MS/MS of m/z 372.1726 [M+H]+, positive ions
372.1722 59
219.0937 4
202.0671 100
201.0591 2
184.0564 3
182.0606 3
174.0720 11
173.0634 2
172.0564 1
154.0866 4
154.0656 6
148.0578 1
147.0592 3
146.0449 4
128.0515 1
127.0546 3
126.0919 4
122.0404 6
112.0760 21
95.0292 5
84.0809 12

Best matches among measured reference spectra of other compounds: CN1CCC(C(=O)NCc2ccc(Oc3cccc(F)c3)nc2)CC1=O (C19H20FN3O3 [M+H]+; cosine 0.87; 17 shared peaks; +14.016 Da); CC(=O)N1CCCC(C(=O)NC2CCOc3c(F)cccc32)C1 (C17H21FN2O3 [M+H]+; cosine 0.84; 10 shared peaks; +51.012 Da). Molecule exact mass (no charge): 371.1645. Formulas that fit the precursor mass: C20H22FN3O3 (+2.2 ppm), C19H27ClFNO3 (-2.8 ppm), C11H27FN7O2PS (-4.1 ppm), C13H25N9S2 (-5.7 ppm); 72 CHNOPSFCl formulas within 10 ppm. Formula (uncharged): C20H22FN3O3. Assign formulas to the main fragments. 202.0671 C12H9FNO+, 112.0760 C6H10NO+, 84.0809 C5H10N+. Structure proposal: C1(C(=O)NCc2ccc(Oc3cccc(F)c3)nc2)CCCN(C(C)=O)C1. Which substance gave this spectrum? 1-acetyl-N-{[6-(3-fluorophenoxy)pyridin-3-yl]methyl}piperidine-3-carboxamide. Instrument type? Bruker timsTOF Pro 2. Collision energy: 20/40/60 eV combined. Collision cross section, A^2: 184.2.
